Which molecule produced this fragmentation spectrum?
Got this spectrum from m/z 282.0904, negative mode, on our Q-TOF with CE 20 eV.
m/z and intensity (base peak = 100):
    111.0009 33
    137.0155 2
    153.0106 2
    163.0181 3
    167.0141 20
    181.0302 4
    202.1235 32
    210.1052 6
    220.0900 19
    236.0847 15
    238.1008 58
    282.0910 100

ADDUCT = [M-H]-
NEUTRAL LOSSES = CO2 (carbon dioxide) to 238.1008; CH2O2 (formic acid (or H2O + CO)) to 236.0847
FORMULA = C14H18ClNO3
SMILES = CC(C)(C)CN(CC(=O)O)C(=O)c1ccc(Cl)cc1
NAME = 2-[1-(4-chlorophenyl)-N-(2,2-dimethylpropyl)formamido]acetic acid
